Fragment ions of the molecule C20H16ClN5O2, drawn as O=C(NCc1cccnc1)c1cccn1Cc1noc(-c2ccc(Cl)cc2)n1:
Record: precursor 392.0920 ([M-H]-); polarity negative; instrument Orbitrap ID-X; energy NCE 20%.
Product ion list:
intense (above 30% of base peak): 41.9980 / 121.0400 / 200.0819 / 392.0911
moderate (5-30%): 135.0192
